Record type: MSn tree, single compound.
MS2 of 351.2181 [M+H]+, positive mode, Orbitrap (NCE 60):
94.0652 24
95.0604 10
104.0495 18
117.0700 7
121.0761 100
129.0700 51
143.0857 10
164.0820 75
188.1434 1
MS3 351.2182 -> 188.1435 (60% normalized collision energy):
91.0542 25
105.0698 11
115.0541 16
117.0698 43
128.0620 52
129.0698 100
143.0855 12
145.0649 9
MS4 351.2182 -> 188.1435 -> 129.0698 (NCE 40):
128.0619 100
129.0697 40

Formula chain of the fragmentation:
C21H27N4O+ -(C8H9N3O)-> C13H18N+ -(C3H9N)-> C10H9+
FORMULA: C21H26N4O
SMILES: O=C(NC1CCc2nc[nH]c2C1)NC1C2CCC1Cc1ccccc1C2
